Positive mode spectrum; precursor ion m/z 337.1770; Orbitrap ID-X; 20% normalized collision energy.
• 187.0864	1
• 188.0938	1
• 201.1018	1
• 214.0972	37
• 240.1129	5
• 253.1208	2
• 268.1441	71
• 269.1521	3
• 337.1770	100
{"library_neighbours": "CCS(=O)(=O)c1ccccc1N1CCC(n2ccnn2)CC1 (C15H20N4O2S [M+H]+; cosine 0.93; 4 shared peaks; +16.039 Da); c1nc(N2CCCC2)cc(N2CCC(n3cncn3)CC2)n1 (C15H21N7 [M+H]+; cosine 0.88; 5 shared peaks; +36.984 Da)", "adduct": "[M+H]+", "neutral_mass": "336.1699", "formula": "C18H20N6O", "fragments": "268.1441 C16H18N3O+, 240.1129 C14H14N3O+, 214.0972 C12H12N3O+", "groups": "methoxy, benzene ring, piperidine", "smiles": "COc1ccccc1-c1ccc(N2CCC(n3ccnn3)CC2)nn1"}
